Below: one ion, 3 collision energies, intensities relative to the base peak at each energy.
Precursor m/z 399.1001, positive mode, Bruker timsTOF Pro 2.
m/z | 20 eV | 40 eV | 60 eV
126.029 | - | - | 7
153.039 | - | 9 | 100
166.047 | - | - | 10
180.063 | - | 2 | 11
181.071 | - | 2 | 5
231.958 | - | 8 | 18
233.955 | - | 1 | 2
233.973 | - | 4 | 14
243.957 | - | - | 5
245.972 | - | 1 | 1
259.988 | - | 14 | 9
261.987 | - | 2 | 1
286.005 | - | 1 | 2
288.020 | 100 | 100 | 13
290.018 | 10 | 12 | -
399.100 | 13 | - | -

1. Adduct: [M+H]+
2. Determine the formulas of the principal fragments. 288.020 C12H13BrF2N+; 259.988 C10H9BrF2N+; 233.973 C8H7BrF2N+; 231.958 C8H5BrF2N+
3. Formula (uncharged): C17H21BrF2N4
4. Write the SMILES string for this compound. Cn1ccc(CNCc2c(Br)cc(F)c(F)c2N2CCCCC2)n1
5. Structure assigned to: {[6-bromo-3,4-difluoro-2-(piperidin-1-yl)phenyl]methyl}[(1-methyl-1H-pyrazol-3-yl)methyl]amine
